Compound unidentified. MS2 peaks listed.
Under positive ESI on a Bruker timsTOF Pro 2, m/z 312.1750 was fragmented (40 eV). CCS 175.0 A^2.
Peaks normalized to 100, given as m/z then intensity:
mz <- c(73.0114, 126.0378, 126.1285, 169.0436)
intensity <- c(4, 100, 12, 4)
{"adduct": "[M+H]+", "formula": "C15H25N3O2S", "smiles": "Cc1cnc(C(C)NC(=O)N2CC(C)(C)OC(C)(C)C2)s1", "name": "2,2,6,6-tetramethyl-N-[1-(5-methyl-1,3-thiazol-2-yl)ethyl]morpholine-4-carboxamide"}
